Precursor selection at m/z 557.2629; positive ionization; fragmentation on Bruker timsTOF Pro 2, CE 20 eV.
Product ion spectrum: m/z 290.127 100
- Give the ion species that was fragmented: [2M+Na]+
- Write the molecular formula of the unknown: C16H17N3O
